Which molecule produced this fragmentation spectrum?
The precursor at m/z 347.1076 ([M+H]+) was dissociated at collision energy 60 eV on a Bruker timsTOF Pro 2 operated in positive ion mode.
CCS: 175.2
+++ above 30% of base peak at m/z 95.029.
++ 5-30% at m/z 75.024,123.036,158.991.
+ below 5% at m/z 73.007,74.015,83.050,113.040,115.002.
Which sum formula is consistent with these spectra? C14H19FN2O5S
Identify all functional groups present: carboxylic acid, amide, sulfonamide, benzene ring, aryl fluoride
Assigned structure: CC(NC(=O)CCNS(=O)(=O)c1ccc(F)cc1)C(C)C(=O)O
Name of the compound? 3-[3-(4-fluorobenzenesulfonamido)propanamido]-2-methylbutanoic acid
